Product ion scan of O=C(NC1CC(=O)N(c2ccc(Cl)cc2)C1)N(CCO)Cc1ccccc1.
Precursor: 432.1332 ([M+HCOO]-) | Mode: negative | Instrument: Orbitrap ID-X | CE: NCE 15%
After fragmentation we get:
strong (>30%): 192.021 386.127
medium (5-30%): 193.097
